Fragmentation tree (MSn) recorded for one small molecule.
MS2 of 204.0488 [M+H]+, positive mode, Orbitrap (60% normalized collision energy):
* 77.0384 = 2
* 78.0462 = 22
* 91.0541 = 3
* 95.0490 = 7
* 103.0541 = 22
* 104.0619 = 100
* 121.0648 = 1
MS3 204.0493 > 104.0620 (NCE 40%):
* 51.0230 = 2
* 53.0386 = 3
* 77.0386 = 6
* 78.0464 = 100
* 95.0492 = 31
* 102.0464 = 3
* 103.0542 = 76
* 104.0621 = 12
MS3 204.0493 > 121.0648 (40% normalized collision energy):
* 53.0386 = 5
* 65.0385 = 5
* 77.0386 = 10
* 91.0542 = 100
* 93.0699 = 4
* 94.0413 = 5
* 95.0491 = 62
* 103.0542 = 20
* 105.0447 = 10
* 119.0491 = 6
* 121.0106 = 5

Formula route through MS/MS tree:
C8H11FNO2S+ -(FH3NO2S)-> C8H8+
1. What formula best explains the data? C8H10FNO2S
2. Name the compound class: Benzenoids > Benzene and substituted derivatives > Phenethylamines
3. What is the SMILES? NCCc1ccc(S(=O)(=O)F)cc1
